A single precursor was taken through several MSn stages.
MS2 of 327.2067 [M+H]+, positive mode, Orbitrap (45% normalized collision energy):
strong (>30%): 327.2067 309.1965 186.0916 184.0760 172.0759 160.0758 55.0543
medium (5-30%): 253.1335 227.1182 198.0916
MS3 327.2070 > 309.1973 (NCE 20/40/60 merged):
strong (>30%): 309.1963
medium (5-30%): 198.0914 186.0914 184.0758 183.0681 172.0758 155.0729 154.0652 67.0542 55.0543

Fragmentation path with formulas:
C20H27N2O2+ -(H2O)-> C20H25N2O+
1. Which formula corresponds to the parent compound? C20H26N2O2
2. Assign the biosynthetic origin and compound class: Alkaloids / Tryptophan alkaloids
3. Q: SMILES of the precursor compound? C1CN2CC(CC)C1CC2C(O)c1ccnc2ccc(OC)cc12
